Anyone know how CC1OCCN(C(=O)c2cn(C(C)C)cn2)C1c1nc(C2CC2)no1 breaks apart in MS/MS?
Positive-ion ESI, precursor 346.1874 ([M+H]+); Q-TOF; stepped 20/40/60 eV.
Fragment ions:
large [30-100%]: 95.024 [C4H3N2O+]; 137.072 [C7H9N2O+]; 346.188 [C17H24N5O3+] | medium [5-30%]: 236.140 [C12H18N3O2+] | small [0-5%]: 68.013 [C3H2NO+]
